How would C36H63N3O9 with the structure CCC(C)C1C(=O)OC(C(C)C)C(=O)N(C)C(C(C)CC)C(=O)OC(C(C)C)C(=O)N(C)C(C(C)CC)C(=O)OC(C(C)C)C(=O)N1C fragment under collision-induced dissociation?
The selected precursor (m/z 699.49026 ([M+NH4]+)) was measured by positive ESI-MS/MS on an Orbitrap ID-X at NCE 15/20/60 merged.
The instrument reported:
abundant, over 30%:
100.11180 / 210.14918
less abundant, 5 to 30%:
682.46436 / 200.16456 / 228.15989
low abundance, up to 5%:
166.08644 / 69.06961 / 98.09605
